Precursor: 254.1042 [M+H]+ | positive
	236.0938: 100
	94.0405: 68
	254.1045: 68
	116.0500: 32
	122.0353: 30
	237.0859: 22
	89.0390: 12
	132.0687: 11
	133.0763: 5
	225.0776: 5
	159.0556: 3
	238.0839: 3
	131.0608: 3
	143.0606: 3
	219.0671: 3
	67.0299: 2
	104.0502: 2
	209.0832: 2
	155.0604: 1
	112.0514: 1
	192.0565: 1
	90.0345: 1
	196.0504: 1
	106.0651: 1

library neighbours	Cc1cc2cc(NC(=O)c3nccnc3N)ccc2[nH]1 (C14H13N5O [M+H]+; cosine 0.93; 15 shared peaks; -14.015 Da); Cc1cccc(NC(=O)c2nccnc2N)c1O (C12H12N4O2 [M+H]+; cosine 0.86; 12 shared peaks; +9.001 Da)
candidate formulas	C13H11N5O (+2.2 ppm), C13H19NS2 (+4.1 ppm), C8H11F4N5 (+7.4 ppm), C12H15NO5 (+7.5 ppm), C10H17F2NO2S (+8.4 ppm); 14 CHNOPSFCl formulas within 10 ppm
formula	C13H11N5O
precursor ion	C13H12N5O+
smiles	Nc1nccnc1C(=O)Nc1ccc2[nH]ccc2c1
instrument	Bruker timsTOF Pro 2
collision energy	20/40/60 eV combined
ccs	162.9
